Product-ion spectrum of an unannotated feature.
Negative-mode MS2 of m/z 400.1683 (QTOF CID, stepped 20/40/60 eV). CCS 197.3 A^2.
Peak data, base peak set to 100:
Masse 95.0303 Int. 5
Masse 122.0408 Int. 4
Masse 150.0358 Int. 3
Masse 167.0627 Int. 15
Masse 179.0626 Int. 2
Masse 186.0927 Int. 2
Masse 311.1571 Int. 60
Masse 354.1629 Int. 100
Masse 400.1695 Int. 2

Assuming [M+HCOO]-, subtracting the adduct gives 400.1683 - 44.9982 = 355.1701 Da for the neutral.
Formula: C20H22FN3O2, +1.4 ppm, RDBE 11 (one of 47 candidates at 10 ppm).
Product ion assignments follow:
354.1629 C20H21FN3O2-, loss of formic acid from the adduct (CH2O2)
311.1571 C19H20FN2O-, loss of C2H3NO3
167.0627 C8H8FN2O-, loss of C13H15NO3
122.0408 C7H5FN-, loss of C14H18N2O4
95.0303 C6H4F-, loss of C15H19N3O4
Which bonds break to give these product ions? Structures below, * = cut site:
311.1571 *C(NC(=O)NCC1(c2ccccc2C)CC1)c1ccc(F)cc1
167.0627 *NC(C(N)=O)c1ccc(F)cc1
122.0408 *NC(*)c1ccc(F)cc1
95.0303 *c1ccc(F)cc1
Identified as 2-(4-fluorophenyl)-2-[({[1-(2-methylphenyl)cyclopropyl]methyl}carbamoyl)amino]acetamide (C20H22FN3O2); SMILES: Cc1ccccc1C1(CNC(=O)NC(C(N)=O)c2ccc(F)cc2)CC1
